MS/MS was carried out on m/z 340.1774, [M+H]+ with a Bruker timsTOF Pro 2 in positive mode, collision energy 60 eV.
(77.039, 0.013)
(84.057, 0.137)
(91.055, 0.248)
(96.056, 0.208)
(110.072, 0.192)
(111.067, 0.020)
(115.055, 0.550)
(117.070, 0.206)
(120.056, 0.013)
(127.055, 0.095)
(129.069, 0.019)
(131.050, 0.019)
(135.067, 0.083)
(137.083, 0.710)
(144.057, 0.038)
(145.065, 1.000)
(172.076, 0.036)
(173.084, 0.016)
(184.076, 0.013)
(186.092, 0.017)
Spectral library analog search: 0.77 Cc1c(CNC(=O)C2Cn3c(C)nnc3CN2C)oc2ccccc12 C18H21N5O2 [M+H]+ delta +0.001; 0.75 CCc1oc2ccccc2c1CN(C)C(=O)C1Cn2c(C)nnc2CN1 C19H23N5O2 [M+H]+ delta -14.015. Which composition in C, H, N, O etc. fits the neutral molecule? C18H21N5O2. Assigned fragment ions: 145.065 C10H9O+, 137.083 C6H9N4+, 115.055 C9H7+, 96.056 C4H6N3+, 91.055 C7H7+. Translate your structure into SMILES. CNC(=O)C1Cn2c(C)nnc2CN1Cc1c(C)oc2ccccc12.
